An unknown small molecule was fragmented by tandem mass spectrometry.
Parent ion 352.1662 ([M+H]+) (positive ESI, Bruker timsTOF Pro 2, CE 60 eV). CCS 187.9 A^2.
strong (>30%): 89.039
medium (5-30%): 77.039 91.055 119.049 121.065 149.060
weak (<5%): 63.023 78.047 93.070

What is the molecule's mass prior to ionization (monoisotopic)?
351.1583
What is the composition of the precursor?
C20H22N3O3+
Main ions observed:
121.065 C8H9O+, 91.055 C7H7+, 89.039 C7H5+
Label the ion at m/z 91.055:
C7H7+
If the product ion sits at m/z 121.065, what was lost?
C12H13N3O2
Any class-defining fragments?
91.055 = benzyl/tropylium, 77.039 = phenyl
Deduce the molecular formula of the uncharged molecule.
C20H21N3O3
From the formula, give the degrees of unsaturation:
12
Substructure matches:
amide; methoxy; benzene ring; pyrimidine
Top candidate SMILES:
CCN(Cc1nc2ccccc2c(=O)[nH]1)C(=O)c1cccc(COC)c1
